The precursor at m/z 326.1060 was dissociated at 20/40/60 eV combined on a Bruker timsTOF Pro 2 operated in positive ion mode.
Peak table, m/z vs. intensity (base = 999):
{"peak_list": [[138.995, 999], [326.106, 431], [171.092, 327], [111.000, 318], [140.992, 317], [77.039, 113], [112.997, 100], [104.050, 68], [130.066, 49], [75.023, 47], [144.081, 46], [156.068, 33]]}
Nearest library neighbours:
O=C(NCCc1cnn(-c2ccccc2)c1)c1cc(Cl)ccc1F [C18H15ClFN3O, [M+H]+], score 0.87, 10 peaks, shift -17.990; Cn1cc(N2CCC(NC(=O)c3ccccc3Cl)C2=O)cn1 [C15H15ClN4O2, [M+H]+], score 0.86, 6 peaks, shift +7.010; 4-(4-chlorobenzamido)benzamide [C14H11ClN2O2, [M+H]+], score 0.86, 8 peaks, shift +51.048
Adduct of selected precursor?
[M+H]+
Formula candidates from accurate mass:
C9H18F3NO8 (+0.8 ppm), C18H16ClN3O (+1.6 ppm), C17H16N3O2P (+2.2 ppm), C8H17ClFN9S (-4.0 ppm), C13H18F3NO3S (+8.5 ppm); 58 CHNOPSFCl formulas within 10 ppm
Best-fit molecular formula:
C18H16ClN3O
Annotated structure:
c1cccc(C(=O)NCCc2cnn(-c3ccccc3)c2)c1Cl
